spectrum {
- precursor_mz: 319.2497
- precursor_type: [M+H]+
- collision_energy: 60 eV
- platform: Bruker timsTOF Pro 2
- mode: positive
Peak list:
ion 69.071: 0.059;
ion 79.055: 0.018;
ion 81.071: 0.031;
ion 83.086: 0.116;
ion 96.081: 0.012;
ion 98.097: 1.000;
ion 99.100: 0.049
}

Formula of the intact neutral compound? C18H30N4O. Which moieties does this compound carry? amide. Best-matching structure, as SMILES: CC1CC(C(=O)N2CCCC(n3ccnn3)CC2)CC(C)(C)C1.
